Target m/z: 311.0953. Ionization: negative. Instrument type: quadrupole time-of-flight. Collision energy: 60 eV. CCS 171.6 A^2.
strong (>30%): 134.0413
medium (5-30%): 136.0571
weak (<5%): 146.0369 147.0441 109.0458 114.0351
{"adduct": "[M-H]-", "formula": "C16H13FN4O2", "fragments": "136.0571 C8H7FN-; 134.0413 C8H5FN-", "groups": "amide; benzene ring; pyridine; pyrazole; aryl fluoride", "smiles": "Cn1ncc2c(O)c(C(=O)N3CCc4ccc(F)cc43)cnc21"}
